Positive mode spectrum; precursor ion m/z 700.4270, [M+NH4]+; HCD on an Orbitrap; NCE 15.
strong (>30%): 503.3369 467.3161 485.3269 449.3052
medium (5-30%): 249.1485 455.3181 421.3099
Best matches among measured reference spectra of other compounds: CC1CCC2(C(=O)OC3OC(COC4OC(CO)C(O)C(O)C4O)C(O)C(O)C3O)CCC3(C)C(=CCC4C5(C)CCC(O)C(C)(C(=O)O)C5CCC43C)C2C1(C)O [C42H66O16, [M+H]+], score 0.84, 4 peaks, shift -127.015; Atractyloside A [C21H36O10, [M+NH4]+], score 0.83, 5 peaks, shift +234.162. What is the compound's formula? C36H58O12. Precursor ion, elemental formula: C36H62NO12+. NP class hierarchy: Terpenoids > Triterpenoids > Oleanane triterpenoids. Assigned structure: CC1(C)CCC2(C(=O)OC3OC(CO)C(O)C(O)C3O)CCC3(C)C(=CCC4C5(C)CC(O)C(O)C(C)(CO)C5C(O)CC43C)C2C1O. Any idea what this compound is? Combreglucoside.
